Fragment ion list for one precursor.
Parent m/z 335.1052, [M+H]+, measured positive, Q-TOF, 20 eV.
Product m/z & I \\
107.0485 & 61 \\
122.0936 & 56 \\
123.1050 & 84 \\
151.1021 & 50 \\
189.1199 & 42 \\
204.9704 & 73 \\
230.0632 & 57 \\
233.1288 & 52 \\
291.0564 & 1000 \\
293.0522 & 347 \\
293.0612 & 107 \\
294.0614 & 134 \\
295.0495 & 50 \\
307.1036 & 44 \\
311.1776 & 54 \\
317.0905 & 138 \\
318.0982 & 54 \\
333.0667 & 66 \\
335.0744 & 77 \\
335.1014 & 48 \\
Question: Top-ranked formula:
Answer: C16H18N2O4S
Question: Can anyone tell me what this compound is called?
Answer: 1-[1-(2-cyanobenzenesulfonyl)piperidin-4-yl]cyclopropane-1-carboxylic acid
Question: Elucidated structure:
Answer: N#Cc1ccccc1S(=O)(=O)N1CCC(C2(C(=O)O)CC2)CC1
